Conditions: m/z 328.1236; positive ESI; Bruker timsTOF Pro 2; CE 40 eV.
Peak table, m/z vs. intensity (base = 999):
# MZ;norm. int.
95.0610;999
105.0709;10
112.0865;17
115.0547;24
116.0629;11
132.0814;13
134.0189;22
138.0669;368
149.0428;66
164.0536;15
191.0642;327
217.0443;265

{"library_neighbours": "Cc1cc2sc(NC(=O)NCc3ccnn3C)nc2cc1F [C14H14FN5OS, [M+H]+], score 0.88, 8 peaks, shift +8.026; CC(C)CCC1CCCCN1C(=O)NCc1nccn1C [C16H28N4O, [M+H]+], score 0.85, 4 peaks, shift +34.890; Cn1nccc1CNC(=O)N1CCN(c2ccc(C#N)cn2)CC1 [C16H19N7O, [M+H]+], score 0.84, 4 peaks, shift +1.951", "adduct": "[M+H]+", "candidate_formulas": "C7H17F4N5O5 (-0.8 ppm), C16H17N5OS (+2.9 ppm), C14H27Cl2NOS (-8.3 ppm), C16H14FN5O2 (+9.7 ppm); 50 CHNOPSFCl formulas within 10 ppm", "formula": "C16H17N5OS", "fragments": "191.0642 C10H11N2S+; 138.0669 C6H8N3O+; 95.0610 C5H7N2+", "smiles": "Cc1ccccc1-c1cnc(NC(=O)NCc2nccn2C)s1"}
